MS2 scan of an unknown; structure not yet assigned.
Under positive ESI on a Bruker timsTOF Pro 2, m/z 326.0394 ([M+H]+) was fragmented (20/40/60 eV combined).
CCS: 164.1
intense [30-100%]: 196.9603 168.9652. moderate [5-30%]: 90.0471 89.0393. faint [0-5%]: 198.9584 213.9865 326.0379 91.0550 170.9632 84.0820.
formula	C14H16BrNO3
smiles	Cc1c(Br)cccc1C(=O)NC(C)(C(=O)O)C1CC1
